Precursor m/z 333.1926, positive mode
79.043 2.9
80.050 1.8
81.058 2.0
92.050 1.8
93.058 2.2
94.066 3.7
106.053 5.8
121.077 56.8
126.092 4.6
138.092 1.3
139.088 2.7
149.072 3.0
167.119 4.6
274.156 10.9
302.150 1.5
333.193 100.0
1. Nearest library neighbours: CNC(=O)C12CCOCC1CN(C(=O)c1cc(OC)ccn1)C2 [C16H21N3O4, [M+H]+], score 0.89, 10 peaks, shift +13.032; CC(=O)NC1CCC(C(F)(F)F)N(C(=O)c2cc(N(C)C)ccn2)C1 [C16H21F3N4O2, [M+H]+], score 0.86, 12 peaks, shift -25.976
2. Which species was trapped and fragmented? [M+H]+
3. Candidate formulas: C9H26ClFN8O2 (+0.6 ppm), C17H24N4O3 (+1.5 ppm), C11H26F2N4O5 (-5.4 ppm), C15H21FN8 (-6.0 ppm); 25 CHNOPSFCl formulas within 10 ppm
4. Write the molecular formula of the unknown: C17H24N4O3
5. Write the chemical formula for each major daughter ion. 274.156 C15H20N3O2+, 167.119 C9H15N2O+, 126.092 C7H12NO+, 121.077 C7H9N2+, 106.053 C6H6N2+
6. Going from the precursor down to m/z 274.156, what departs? C2H5NO
7. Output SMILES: C1COCC2CN(C(=O)c3cc(N(C)C)ccn3)CC12C(=O)NC
8. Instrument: Bruker timsTOF Pro 2
9. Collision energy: stepped 20/40/60 eV
10. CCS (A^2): 180.9
